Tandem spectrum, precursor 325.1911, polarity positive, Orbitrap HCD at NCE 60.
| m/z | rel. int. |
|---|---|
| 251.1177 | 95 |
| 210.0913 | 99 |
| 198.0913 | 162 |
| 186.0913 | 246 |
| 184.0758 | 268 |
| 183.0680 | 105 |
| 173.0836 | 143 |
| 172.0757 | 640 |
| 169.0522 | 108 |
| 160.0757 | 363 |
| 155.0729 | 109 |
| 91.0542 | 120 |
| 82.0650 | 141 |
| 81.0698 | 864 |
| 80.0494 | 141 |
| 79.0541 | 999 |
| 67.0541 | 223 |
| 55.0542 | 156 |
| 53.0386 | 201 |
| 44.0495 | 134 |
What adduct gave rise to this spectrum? [M+H]+
Which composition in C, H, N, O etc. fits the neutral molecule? C20H24N2O2
Which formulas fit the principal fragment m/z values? 186.0913 C12H12NO+, 184.0758 C12H10NO+, 172.0757 C11H10NO+, 160.0757 C10H10NO+, 81.0698 C6H9+, 79.0541 C6H7+, 67.0541 C5H7+, 53.0386 C4H5+
Going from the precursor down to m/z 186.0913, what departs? C8H13NO
Predicted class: Cinchona alkaloids
Functional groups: alcohol; methoxy; tertiary amine; benzene ring; pyridine; piperidine
Propose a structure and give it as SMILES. C1(C(O)c2ccnc3ccc(OC)cc23)CC2CCN1CC2C=C
